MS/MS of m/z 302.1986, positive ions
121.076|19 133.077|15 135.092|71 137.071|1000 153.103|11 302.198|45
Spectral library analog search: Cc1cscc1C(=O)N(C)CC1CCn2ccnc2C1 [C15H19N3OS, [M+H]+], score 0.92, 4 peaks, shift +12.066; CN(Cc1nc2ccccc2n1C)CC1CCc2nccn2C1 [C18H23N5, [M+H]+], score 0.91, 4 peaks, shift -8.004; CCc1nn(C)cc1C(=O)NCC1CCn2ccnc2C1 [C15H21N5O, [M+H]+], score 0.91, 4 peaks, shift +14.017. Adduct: [M+H]+. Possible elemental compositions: C16H23N5O (+3.5 ppm), C10H25F2N5O3 (-4.1 ppm), C16H31NS2 (+5.1 ppm), C11H23F4N5 (+7.9 ppm); 10 CHNOPSFCl formulas within 10 ppm. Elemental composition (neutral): C16H23N5O. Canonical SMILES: Cc1nn(C)c(C)c1C(=O)N(C)CC1CCc2nccn2C1. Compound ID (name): N-({5H,6H,7H,8H-imidazo[1,2-a]pyridin-6-yl}methyl)-N,1,3,5-tetramethyl-1H-pyrazole-4-carboxamide. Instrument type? Bruker timsTOF Pro 2. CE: 40 eV. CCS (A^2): 174.1.
